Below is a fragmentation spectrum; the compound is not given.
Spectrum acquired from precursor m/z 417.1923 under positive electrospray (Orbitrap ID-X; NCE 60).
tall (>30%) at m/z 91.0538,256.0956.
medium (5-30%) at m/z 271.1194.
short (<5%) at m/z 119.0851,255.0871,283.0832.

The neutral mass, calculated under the [M+H]+ assumption, is 417.1923 - 1.0073 = 416.1850 Da.
We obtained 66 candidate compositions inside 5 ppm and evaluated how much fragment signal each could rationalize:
C24H24N4O3 +0.4 ppm, 100%
C20H29FO8 +0.9 ppm, 100%
C21H33FO3S2 -1.2 ppm, 100%
C24H32O2S2 +1.6 ppm, 100%
The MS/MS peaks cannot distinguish C24H24N4O3 from C20H29FO8. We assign C24H24N4O3 (+0.4 ppm error, RDBE 15).
Main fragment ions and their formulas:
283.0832 C14H11N4O3+, loss of C10H14
271.1194 C14H15N4O2+, loss of C10H10O
119.0851 C9H11+, loss of C15H14N4O3
91.0538 C7H7+, loss of C17H18N4O3; benzyl/tropylium
Parts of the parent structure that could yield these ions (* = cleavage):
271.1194 *Nc1cc(-c2cn3nc(OC)ccc3n2)ccc1OC
119.0851 *C(CC)c1ccccc1
91.0538 *C(*)c1ccccc1
The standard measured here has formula C24H24N4O3 and structure c1(NC(=O)C(CC)c2ccccc2)cc(-c2cn3nc(OC)ccc3n2)ccc1OC.
